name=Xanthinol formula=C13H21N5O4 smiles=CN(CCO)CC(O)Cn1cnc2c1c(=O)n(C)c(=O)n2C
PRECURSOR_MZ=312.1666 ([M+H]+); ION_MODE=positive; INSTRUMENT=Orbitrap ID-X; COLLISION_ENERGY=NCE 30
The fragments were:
312.167	49	C13H22N5O4+
294.156	11	C13H20N5O3+
237.098	80	C10H13N4O3+
219.088	47	C10H11N4O2+
198.087	23
180.077	9
162.066	6
152.082	7
132.102	100	C6H14NO2+
114.091	98	C6H12NO+
88.076	15	C4H10NO+
58.065	7	C3H8N+
